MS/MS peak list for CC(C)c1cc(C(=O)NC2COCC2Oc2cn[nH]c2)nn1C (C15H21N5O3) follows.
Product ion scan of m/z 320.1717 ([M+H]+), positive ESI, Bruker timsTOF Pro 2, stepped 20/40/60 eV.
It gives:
strong (>30%): 151.0874 [C8H11N2O+] 320.1722 [C15H22N5O3+]
medium (5-30%): 108.0687 [C6H8N2+] 136.0638
weak (<5%): 220.1448 [C12H18N3O+]
CCS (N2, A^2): 175.3
